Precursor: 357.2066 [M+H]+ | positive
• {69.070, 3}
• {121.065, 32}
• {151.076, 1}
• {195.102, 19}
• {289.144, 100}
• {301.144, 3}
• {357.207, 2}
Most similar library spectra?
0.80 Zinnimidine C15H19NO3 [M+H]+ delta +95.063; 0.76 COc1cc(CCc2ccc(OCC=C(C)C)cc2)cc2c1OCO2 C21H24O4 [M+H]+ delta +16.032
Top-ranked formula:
C22H28O4
Ion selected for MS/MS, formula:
C22H29O4+
Main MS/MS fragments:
289.144 C17H21O4+; 195.102 C11H15O3+; 121.065 C8H9O+
What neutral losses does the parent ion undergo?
C5H8 (isoprene (C5H8)) to 289.144
Calc. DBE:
9
Substructures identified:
methoxy, benzene ring, prenyl
SMILES:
COc1cc(CCc2ccc(OCC=C(C)C)cc2)cc(OC)c1OC
Instrument:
Orbitrap ID-X
Collision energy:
15% (normalized)
